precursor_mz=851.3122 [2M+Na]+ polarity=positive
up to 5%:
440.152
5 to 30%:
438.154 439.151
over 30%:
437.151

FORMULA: C22H26N2O4S
RDBE: 11
INSTRUMENT: Bruker timsTOF Pro 2
COLLISION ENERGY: 40 eV
CCS: 285.1
